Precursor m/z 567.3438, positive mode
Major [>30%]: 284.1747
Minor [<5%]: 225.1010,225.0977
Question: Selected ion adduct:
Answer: [2M+H]+
Question: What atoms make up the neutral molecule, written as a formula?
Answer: C17H21N3O
Question: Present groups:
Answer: amide, aniline nitrogen, benzene ring, pyridine
Question: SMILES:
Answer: C(C)(C)NC(=O)c1ccc(NCc2ccncc2)cc1C
Question: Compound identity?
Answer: 2-methyl-N-(propan-2-yl)-4-{[(pyridin-4-yl)methyl]amino}benzamide
Question: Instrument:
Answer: Bruker timsTOF Pro 2
Question: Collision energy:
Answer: 20 eV
Question: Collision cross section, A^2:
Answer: 240.1
